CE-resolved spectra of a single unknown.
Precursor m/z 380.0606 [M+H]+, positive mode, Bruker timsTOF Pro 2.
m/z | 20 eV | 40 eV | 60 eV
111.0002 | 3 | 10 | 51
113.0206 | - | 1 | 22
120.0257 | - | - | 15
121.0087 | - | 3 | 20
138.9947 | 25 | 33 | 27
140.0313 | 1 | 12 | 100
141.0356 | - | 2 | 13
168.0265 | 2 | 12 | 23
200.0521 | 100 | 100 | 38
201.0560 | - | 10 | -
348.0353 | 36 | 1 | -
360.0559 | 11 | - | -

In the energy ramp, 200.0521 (C9H8F2NO2+) starts as the base peak and 140.0313 (C7H4F2N+) ends as it.
Fragments	360.0559 C17H12ClFN3O3+, 348.0353 C16H9ClF2N3O2+, 200.0521 C9H8F2NO2+, 168.0265 C8H4F2NO+, 140.0313 C7H4F2N+, 121.0087 C7H2FO+, 113.0206 C6H3F2+
Formula	C17H12ClF2N3O3
Smiles	COC(=O)c1cc(NCc2noc(-c3cccc(Cl)c3)n2)c(F)cc1F
